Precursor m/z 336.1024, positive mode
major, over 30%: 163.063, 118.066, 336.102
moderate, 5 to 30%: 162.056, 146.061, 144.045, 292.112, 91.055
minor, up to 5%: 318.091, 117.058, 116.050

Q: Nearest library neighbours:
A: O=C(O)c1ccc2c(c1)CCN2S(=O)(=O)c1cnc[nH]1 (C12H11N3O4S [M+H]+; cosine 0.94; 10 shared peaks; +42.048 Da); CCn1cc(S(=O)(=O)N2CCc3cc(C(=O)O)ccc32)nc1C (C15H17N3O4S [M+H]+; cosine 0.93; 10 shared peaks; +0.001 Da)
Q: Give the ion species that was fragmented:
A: [M+H]+
Q: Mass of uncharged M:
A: 335.0940
Q: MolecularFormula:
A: C15H17N3O4S
Q: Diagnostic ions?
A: 91.055 = benzyl/tropylium
Q: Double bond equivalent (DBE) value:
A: 9
Q: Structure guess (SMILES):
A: CC(C)c1nc(S(=O)(=O)N2CCc3cc(C(=O)O)ccc32)c[nH]1
Q: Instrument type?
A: Bruker timsTOF Pro 2
Q: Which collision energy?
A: stepped 20/40/60 eV
Q: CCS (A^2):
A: 177.1
